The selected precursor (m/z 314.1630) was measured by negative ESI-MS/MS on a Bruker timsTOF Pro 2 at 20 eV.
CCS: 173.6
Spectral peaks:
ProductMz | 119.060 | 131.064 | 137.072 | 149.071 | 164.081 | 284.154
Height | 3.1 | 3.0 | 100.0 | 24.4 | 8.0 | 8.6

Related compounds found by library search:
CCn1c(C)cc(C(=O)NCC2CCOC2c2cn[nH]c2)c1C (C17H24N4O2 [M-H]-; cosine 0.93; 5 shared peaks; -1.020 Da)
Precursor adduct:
[M-H]-
Neutral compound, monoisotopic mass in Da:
315.1695
Predicted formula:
C16H21N5O2
Q: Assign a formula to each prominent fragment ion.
284.154 C15H18N5O-, 164.081 C8H10N3O-, 149.071 C8H9N2O-, 137.072 C7H9N2O-, 119.060 C7H7N2-
Observed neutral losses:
CH2O (formaldehyde) to 284.154
Identify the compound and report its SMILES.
CN(C)c1ccncc1C(=O)NCC1CCOC1c1cn[nH]c1
